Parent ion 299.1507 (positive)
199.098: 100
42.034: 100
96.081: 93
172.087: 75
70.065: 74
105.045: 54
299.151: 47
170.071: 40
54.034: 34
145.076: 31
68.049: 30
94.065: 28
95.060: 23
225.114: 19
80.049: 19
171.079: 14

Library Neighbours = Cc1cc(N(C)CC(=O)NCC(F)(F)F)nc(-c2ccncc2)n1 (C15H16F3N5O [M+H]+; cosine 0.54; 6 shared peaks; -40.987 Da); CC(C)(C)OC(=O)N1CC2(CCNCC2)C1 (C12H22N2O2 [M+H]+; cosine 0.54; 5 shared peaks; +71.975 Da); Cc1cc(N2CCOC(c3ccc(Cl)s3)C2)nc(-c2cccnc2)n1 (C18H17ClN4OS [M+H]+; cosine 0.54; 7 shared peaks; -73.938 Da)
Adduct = [M+H]+
Formula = C16H18N4O2
Fragments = 199.098 C11H11N4+; 172.087 C10H10N3+; 96.081 C6H10N+; 70.065 C4H8N+; 42.034 C2H4N+
Groups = pyridine, morpholine, pyrimidine
Smiles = Cc1cc(N2CC3COCC(C2)O3)nc(-c2cccnc2)n1
Name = 7-[6-methyl-2-(pyridin-3-yl)pyrimidin-4-yl]-3,9-dioxa-7-azabicyclo[3.3.1]nonane
Instrument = Orbitrap ID-X
Collision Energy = 75% (normalized)
